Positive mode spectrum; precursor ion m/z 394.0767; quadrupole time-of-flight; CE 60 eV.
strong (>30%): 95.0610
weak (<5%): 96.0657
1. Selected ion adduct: [M+H]+
2. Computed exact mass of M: 393.0688
3. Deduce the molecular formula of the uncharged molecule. C17H20BrN3O3
4. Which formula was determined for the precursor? C17H21BrN3O3+
5. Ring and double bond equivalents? 9
6. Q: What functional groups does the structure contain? amide; benzene ring; pyrazole; aryl bromide
7. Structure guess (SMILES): Cn1nccc1COCC(=O)N1CC(C)(C)Oc2cc(Br)ccc21
